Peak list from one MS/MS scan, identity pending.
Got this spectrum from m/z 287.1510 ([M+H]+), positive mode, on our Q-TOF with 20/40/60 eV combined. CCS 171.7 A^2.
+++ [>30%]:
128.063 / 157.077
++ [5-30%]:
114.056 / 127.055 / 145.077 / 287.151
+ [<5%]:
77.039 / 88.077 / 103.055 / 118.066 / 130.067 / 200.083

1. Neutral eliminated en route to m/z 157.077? C5H10N2O2
2. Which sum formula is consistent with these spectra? C15H18N4O2
3. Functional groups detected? urea, benzene ring, morpholine, pyrazole
4. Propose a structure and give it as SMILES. O=C(NCc1ccc(-c2ccn[nH]2)cc1)N1CCOCC1
